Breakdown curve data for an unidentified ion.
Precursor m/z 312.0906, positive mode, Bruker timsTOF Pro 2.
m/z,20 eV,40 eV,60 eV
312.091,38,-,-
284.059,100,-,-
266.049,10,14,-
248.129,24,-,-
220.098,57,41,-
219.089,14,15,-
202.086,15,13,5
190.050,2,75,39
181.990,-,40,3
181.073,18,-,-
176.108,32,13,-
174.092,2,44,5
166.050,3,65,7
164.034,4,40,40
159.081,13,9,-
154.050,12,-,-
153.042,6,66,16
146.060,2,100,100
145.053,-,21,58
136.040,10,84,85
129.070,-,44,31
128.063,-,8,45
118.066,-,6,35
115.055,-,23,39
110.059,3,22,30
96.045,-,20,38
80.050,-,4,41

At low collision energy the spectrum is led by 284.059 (C12H14NO5S+); at high energy, 146.060 (C9H8NO+) takes over.
Ion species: [M+H-CH3OH]+
Which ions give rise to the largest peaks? 284.059 C12H14NO5S+, 266.049 C12H12NO4S+, 181.990 C7H4NO3S+, 181.073 C9H11NO3+, 166.050 C8H8NO3+, 164.034 C8H6NO3+, 154.050 C7H8NO3+, 153.042 C7H7NO3+
Elemental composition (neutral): C15H21NO6S
Top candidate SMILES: CCOC(=O)c1ccc(NS(=O)(=O)CC2(OC)CCC2)c(O)c1
